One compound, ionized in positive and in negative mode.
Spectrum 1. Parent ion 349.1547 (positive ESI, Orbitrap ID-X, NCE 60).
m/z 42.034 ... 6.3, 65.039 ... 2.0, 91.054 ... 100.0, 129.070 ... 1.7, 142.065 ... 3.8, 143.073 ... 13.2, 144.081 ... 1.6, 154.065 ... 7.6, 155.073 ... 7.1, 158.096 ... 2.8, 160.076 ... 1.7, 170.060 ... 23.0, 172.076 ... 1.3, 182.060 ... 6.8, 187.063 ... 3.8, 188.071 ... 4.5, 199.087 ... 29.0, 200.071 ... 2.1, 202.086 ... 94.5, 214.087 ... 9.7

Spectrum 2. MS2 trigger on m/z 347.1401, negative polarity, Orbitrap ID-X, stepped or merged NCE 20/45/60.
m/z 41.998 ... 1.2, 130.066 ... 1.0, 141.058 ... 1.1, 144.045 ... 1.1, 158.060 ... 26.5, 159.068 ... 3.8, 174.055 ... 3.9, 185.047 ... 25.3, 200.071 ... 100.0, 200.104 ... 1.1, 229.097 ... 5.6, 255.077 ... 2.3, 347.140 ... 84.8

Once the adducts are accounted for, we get 348.1474 from 349.1547 as [M+H]+; 348.1474 from 347.1401 as [M-H]-.
- Suggest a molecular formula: C21H20N2O3
- For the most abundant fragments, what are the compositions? from the [M-H]- precursor, 229.097 C13H13N2O2-; 200.071 C12H10NO2-; 185.047 C11H7NO2-; 174.055 C10H8NO2-; 158.060 C10H8NO-
- SMILES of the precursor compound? COC(=O)c1ccc2[nH]c3c(c2c1)CCN(C(=O)Cc1ccccc1)C3
